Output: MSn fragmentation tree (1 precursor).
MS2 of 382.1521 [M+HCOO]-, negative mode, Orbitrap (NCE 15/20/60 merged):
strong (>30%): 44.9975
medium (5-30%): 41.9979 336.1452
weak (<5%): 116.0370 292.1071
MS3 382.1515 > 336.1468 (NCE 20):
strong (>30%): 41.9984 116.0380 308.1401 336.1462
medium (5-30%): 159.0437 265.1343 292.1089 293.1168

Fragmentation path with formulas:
C19H20N5O4- -(CH2O2)-> C18H18N5O2-
1. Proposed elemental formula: C18H19N5O2
2. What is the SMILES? CC(C)(C)c1ccc(Oc2nnnn2-c2ccc(C(N)=O)cc2)cc1
